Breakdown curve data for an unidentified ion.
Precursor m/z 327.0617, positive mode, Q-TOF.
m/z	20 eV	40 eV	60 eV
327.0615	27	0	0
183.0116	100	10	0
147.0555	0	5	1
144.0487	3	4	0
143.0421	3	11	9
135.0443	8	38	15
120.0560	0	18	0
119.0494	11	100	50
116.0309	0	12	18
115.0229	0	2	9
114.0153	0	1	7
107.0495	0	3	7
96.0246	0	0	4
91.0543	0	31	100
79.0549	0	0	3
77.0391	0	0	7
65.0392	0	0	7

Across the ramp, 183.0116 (C8H7O3S+) is the base peak at the low end and 91.0543 (C7H7+) at the high end.
Q: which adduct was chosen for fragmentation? [M+H]+. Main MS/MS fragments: 183.0116 C8H7O3S+; 143.0421 C6H5F2N2+; 119.0494 C8H7O+; 116.0309 C5H4F2N+; 91.0543 C7H7+. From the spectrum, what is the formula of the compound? C14H12F2N2O3S. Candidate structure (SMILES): CN(c1ncc(F)cc1F)S(=O)(=O)c1ccc2c(c1)CCO2. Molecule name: N-(3,5-difluoropyridin-2-yl)-N-methyl-2,3-dihydro-1-benzofuran-5-sulfonamide.
